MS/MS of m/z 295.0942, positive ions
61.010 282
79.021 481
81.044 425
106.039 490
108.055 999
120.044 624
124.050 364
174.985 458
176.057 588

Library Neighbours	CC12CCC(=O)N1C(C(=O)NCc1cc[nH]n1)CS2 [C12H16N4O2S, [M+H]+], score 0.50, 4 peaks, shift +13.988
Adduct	[M+H-H2O]+
Neutral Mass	312.0971
Formula	C14H12N6O3
Fragments	176.057 C7H6N5O+; 120.044 C7H6NO+
Groups	carboxylic acid; aniline nitrogen; benzene ring; pyrimidine
Smiles	Nc1nc(=O)c2nc(CNc3ccc(C(=O)O)cc3)cnc2[nH]1
Instrument	Orbitrap ID-X
Collision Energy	NCE 60%
